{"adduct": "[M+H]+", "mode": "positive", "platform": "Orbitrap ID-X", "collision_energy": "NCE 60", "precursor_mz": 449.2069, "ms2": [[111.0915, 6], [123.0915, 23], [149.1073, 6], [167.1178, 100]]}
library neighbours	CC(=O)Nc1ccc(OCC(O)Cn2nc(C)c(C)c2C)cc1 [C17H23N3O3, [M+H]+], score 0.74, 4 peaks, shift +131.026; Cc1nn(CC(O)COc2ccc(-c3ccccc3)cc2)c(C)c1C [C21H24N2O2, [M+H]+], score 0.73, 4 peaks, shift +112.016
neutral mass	448.1998
candidate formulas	C26H28N2O5 (-0.4 ppm), C21H31F3N2O3S (-2.5 ppm), C20H37N2O3PS2 (+2.9 ppm), C19H25F5N6O (-3.1 ppm); 92 CHNOPSFCl formulas within 5 ppm
formula	C26H28N2O5
fragments	167.1178 C9H15N2O+, 123.0915 C7H11N2+, 111.0915 C6H11N2+
groups	alcohol, benzene ring, pyrazole
smiles	c1cc(OCC(O)Cn2nc(C)c(C)c2C)cc2occ(Oc3cc(C)cc(C)c3)c(=O)c12
